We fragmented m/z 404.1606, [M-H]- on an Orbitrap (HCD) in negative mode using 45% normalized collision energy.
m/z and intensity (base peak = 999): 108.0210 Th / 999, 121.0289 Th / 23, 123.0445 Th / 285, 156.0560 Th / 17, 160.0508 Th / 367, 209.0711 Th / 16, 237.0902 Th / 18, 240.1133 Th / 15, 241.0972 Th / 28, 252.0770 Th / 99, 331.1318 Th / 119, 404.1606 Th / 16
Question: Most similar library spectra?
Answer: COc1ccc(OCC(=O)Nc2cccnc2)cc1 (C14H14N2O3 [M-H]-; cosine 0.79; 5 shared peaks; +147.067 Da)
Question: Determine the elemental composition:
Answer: C23H23N3O4
Question: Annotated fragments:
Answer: 252.0770 C14H10N3O2-; 123.0445 C7H7O2-
Question: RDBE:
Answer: 14
Question: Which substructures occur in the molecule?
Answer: amide; methoxy; nitrile; benzene ring
Question: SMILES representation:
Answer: COc1ccc(OCC(=O)Nc2c(C#N)c(C)c(C)n2-c2ccc(OC)cc2)cc1
Question: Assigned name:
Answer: N-[3-cyano-1-(4-methoxyphenyl)-4,5-dimethyl-1H-pyrrol-2-yl]-2-(4-methoxyphenoxy)acetamide
